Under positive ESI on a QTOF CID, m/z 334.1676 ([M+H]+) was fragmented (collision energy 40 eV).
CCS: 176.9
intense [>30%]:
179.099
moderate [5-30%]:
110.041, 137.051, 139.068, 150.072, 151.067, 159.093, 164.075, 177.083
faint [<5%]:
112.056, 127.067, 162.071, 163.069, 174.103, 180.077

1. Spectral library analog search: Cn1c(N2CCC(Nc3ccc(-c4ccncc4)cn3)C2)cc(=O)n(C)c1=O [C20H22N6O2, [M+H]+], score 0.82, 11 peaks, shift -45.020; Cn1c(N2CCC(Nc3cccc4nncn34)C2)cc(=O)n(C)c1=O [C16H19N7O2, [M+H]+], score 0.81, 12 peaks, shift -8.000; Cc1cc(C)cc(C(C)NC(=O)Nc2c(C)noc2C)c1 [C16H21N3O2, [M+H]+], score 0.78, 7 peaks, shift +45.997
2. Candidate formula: C16H20FN5O2
3. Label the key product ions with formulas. 179.099 C10H12FN2+; 164.075 C9H9FN2+; 110.041 C6H5FN+
4. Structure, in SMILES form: Cc1cnc(NC2CCN(c3cc(=O)n(C)c(=O)n3C)C2)c(F)c1
